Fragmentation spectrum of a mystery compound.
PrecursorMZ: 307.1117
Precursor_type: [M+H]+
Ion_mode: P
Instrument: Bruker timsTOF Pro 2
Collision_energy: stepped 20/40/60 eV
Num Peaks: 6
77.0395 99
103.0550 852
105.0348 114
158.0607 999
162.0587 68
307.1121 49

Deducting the [M+H]+ adduct from the precursor gives 307.1117 - 1.0073 = 306.1044 Da.
Elemental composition C15H18N2O3S (+2.0 ppm, RDBE 8), picked from 52 formulas within 10 ppm.
Product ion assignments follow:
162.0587 C6H12NO2S+, loss of C9H7NO
158.0607 C10H8NO+, loss of C5H11NO2S
77.0395 C6H5+, loss of C9H14N2O3S; phenyl
Each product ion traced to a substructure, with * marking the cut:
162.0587 *CN(C)C1CCS(=O)(=O)C1
158.0607 *Cc1ncc(-c2ccccc2)o1
77.0395 *c1ccccc1
The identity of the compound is CN(Cc1ncc(-c2ccccc2)o1)C1CCS(=O)(=O)C1, formula C15H18N2O3S.
